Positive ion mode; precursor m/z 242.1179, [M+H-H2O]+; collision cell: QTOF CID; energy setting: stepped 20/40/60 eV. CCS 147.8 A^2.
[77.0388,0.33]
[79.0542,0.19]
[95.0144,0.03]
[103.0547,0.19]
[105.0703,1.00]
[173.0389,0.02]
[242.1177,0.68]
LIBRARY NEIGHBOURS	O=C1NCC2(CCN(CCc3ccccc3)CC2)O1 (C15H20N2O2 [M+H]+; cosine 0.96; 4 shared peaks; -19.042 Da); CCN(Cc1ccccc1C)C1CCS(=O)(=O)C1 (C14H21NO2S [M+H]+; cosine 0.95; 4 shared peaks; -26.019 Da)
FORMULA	C15H17NO3
FRAGMENTS	105.0703 C8H9+, 103.0547 C8H7+, 79.0542 C6H7+, 77.0388 C6H5+
SMILES	O=C(c1ccoc1)N(CCO)CCc1ccccc1
